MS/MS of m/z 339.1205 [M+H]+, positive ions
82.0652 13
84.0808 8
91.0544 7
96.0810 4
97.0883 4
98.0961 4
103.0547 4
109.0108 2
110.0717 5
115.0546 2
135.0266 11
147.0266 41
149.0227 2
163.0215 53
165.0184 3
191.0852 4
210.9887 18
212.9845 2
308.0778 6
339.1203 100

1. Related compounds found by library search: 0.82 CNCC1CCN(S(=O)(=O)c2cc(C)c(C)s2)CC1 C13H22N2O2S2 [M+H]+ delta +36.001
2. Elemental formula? C16H22N2O2S2
3. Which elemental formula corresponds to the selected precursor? C16H23N2O2S2+
4. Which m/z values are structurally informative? 84.0808 = tetrahydropyridinium (piperidine type)
5. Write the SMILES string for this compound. CNCC1CCCN(S(=O)(=O)c2c(C)sc3ccccc23)C1
6. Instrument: Bruker timsTOF Pro 2
7. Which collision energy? stepped 20/40/60 eV
8. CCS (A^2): 176.8
